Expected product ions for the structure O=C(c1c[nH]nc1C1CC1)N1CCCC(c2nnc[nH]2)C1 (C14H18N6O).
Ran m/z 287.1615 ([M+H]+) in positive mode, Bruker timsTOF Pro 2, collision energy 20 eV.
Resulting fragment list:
mz: 153.1140 135.0558 287.1622 179.0936 107.0605
rel. int.: 100 43 39 15 4
Collision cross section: 165.3
